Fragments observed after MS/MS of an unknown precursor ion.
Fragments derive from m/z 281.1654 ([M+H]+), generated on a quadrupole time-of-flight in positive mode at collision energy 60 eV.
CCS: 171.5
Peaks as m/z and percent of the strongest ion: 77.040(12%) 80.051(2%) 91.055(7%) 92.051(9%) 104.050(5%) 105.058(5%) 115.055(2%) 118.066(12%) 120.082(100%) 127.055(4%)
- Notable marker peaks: 91.055 = benzyl/tropylium; 77.040 = phenyl
- Proposed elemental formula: C18H20N2O
- Double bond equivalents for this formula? 10
- 2D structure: Cc1cnccc1CCNC(=O)C1CC1c1ccccc1
